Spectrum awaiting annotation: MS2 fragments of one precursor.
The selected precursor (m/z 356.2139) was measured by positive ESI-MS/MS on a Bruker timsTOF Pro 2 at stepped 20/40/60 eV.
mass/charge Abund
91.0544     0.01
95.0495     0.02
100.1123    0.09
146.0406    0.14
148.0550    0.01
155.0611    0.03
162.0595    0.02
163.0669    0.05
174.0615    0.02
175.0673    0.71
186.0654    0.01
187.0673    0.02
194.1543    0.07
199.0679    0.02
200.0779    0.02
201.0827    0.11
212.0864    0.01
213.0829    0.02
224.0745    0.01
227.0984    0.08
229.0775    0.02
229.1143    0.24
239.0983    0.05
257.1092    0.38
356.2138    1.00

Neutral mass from [M+H]+: 356.2139 - 1.0073 = 355.2066 Da.
Within 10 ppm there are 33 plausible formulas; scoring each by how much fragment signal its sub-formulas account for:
C21H26FN3O +1.8 ppm, 96%
C11H24F3N9O +2.9 ppm, 51%
C14H23F2N9 +6.1 ppm, 51%
C21H26FN3O is favoured by the fragmentation data (+1.8 ppm; RDBE 10).
With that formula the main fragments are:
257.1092 C15H14FN2O+, loss of C6H13N
239.0983 C15H12FN2+, loss of C6H15NO
229.1143 C14H14FN2+, loss of C7H13NO
227.0984 C14H12FN2+, loss of C7H15NO
201.0827 C12H10FN2+, loss of C9H17NO
194.1543 C12H20NO+, loss of C9H7FN2
175.0673 C10H8FN2+, loss of C11H19NO
146.0406 C9H5FN+, loss of C12H22N2O
100.1123 C6H14N+, loss of C15H13FN2O
Fragment-to-structure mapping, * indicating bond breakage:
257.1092 *C(=O)C1CCN(c2nccc3ccc(F)cc23)CC1
229.1143 *C1CCN(c2nccc3ccc(F)cc23)CC1
227.0984 *C1CCN(c2nccc3ccc(F)cc23)CC1
194.1543 *CCC(CC*)C(=O)N1CCC(C)CC1
These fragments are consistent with 7-fluoro-1-[4-(4-methylpiperidine-1-carbonyl)piperidin-1-yl]isoquinoline, C21H26FN3O (C1CC(C(=O)N2CCC(C)CC2)CCN1c1nccc2ccc(F)cc12).
